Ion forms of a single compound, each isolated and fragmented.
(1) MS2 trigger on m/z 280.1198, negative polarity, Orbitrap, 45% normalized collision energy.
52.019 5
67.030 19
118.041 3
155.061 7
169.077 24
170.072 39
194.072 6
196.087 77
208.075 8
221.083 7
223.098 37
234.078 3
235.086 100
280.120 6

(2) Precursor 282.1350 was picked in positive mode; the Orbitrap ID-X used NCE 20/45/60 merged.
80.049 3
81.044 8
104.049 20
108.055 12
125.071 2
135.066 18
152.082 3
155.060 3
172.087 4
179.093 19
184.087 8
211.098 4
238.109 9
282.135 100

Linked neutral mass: 281.1271 from 280.1198 as [M-H]-; 281.1277 from 282.1350 as [M+H]+
formula: C15H15N5O
fragments: from the [M+H]+ precursor, 238.109 C13H12N5+; 172.087 C10H10N3+; 155.060 C10H7N2+; 108.055 C5H6N3+; 81.044 C4H5N2+
smiles: n1(CCO)cc(Nc2ccnc(-c3ccccc3)n2)cn1
